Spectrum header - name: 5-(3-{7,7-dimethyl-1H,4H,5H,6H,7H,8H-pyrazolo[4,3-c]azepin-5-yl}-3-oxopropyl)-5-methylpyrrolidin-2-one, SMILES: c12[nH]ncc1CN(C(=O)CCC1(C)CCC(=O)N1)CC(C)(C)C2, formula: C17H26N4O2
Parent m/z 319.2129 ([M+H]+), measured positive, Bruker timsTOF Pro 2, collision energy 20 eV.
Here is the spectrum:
strong (>30%): 154.0871 166.1346 319.2140
medium (5-30%): 149.1079 301.2035
weak (<5%): 137.1081 274.1920
